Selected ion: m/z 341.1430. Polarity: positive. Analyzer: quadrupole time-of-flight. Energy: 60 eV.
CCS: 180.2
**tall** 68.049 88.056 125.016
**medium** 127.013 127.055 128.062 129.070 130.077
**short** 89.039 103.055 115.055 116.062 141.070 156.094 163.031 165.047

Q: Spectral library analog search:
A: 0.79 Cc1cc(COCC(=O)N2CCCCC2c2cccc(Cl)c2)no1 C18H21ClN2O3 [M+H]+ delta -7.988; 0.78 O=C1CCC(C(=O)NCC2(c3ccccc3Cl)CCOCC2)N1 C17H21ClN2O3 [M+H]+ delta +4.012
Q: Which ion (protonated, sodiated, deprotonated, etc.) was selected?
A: [M+H]+
Q: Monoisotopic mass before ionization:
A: 340.1354
Q: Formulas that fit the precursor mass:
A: C17H22ClFN2O2 (+1.0 ppm), C13H23F2N2O4P (-1.8 ppm), C13H15F3N8 (-4.3 ppm), C14H28O5S2 (-6.2 ppm), C10H18F6N4O2 (+6.8 ppm); 55 CHNOPSFCl formulas within 10 ppm
Q: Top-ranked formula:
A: C17H22ClFN2O2
Q: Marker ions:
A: 125.016 = chlorobenzyl
Q: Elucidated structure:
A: O=C(NCC1(c2ccccc2Cl)CCOCC1)C1CC(F)CN1
